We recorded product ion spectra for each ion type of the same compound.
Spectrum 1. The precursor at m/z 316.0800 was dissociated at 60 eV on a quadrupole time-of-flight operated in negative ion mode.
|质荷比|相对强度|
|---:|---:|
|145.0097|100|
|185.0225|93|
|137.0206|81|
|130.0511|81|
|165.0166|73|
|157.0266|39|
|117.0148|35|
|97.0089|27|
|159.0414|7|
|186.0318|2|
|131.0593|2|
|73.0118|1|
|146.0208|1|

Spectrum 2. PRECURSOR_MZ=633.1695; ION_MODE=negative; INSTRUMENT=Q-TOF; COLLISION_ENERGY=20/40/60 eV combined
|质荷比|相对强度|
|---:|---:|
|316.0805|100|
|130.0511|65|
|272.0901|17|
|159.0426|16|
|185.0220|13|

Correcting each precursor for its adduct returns 317.0873 from 316.0800 as [M-H]-, 317.0884 from 633.1695 as [2M-H]-.
- What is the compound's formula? C14H14F3NO4
- Major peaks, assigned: from the [M-H]- precursor, 185.0225 C9H4F3O-; 157.0266 C8H4F3-; 145.0097 C9H2FO-; 137.0206 C8H3F2-; 130.0511 C5H8NO3-
- Structural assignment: O=C(O)C1COCCN1C(=O)Cc1ccc(C(F)(F)F)cc1
